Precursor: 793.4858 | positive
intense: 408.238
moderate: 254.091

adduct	[2M+Na]+
formula	C21H31N5O2
fragments	408.238 C21H31N5NaO2+, 254.091 C12H13N3NaO2+
smiles	c1(CCC(=O)N2CCC(CN3CCCC3)C2)c(C)c2c(C)nn(C)c2[nH]c1=O
instrument	Bruker timsTOF Pro 2
collision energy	60 eV
ccs	279.2
